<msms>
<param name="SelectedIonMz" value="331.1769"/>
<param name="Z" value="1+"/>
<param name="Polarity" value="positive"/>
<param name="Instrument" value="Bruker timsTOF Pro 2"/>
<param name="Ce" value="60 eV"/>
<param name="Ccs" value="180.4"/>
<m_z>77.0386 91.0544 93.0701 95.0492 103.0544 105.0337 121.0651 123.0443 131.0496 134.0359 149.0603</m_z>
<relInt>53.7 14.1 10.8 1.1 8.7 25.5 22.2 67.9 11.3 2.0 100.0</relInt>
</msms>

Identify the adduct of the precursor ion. [M+H]+
Formulas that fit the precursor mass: C10H22N10OS (-0.8 ppm), C17H22N4O3 (+1.3 ppm), C15H24F2N4S (+2.0 ppm), C13H28ClFN2O4 (-7.7 ppm), C12H28F2N4S2 (-8.2 ppm); 39 CHNOPSFCl formulas within 10 ppm
Composition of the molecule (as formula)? C17H22N4O3
Structure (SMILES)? COC1CN(Cc2ccc3c(c2)OCCO3)CC1c1cn(C)nn1
Identify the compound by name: 4-[(3S,4S)-1-[(2,3-dihydro-1,4-benzodioxin-6-yl)methyl]-4-methoxypyrrolidin-3-yl]-1-methyl-1H-1,2,3-triazole
